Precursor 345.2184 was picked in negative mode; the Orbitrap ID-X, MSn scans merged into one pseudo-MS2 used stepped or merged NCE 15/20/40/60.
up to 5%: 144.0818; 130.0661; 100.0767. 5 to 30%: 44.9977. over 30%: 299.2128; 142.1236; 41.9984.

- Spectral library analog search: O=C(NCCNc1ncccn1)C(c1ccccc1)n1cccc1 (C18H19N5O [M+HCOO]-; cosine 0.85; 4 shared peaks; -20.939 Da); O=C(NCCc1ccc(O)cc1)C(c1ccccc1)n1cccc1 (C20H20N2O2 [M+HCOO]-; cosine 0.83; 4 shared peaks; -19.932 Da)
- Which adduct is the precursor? [M+HCOO]-
- Mass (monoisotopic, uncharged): 300.2202
- Which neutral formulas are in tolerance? C19H28N2O (+0.1 ppm), C9H26F2N8O (+1.4 ppm), C16H29FN2O2 (-3.7 ppm), C14H28F4N2 (+4.4 ppm)
- Write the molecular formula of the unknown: C19H28N2O
- Report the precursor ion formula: C20H29N2O3-
- Note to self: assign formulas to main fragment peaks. 299.2128 C19H27N2O-; 142.1236 C8H16NO-; 41.9984 CNO-
- Observed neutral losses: CH2O2 (formic acid from the adduct) to 299.2128
- Proposed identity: N-[2-(5-methyl-1H-indol-3-yl)ethyl]-2-propylpentanamide
- Proposed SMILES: CCCC(CCC)C(=O)NCCc1c[nH]c2ccc(C)cc12
